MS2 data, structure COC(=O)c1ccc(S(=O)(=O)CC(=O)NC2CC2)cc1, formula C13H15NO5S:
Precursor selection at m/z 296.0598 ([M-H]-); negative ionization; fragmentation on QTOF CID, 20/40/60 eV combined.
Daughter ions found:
intense (above 30% of base peak): 90.0465 [C7H6-] 134.0371 [C8H6O2-] 149.0608 190.0875
moderate (5-30%): 296.0598 [C13H14NO5S-]
faint (below 5%): 175.0636 232.0965
CCS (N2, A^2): 174.2
